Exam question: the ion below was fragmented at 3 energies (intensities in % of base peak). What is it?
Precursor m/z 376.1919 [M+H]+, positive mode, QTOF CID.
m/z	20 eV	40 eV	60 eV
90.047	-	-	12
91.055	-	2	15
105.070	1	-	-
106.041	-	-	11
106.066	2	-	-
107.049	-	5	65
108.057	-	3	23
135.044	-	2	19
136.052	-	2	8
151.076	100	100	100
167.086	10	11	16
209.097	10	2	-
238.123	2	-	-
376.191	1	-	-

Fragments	209.097 C15H13O+; 167.086 C13H11+; 151.076 C9H11O2+; 135.044 C8H7O2+; 108.057 C7H8O+; 107.049 C7H7O+; 106.041 C7H6O+; 91.055 C7H7+
Formula	C24H25NO3
Name	N-[(3,4-dimethoxyphenyl)methyl]-3,3-diphenylpropanamide
Smiles	COc1ccc(CNC(=O)CC(c2ccccc2)c2ccccc2)cc1OC
